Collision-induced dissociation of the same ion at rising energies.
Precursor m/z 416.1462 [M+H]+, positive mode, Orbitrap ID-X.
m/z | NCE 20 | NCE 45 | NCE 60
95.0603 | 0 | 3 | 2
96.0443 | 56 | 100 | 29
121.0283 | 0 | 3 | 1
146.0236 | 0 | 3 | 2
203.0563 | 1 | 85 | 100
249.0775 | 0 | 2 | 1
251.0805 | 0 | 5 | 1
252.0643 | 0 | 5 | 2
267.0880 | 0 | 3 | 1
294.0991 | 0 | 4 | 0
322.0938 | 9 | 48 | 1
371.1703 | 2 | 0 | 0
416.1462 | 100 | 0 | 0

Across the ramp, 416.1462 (C21H18N7O3+) is the base peak at the low end and 203.0563 (C9H7N4O2+) at the high end.
- Write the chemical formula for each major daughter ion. 322.0938 C16H12N5O3+; 203.0563 C9H7N4O2+
- What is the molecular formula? C21H17N7O3
- Proposed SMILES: Cc1c(C(=O)Nc2cccc(C(=O)Nc3ccncc3)c2)cnn1-c1ccc(=O)[nH]n1
